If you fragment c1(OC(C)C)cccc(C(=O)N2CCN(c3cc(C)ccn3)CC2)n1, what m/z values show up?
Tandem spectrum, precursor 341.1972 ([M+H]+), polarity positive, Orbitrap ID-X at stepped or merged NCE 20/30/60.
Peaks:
peak_mz	abundance	Annotation
112.0393	411
121.0397	224	C6H5N2O+
135.0917	435	C8H11N2+
140.0344	191
165.0660	309	C8H9N2O2+
171.0559	252	C10H7N2O+
299.1503	999	C16H19N4O2+
341.1971	381	C19H25N4O2+
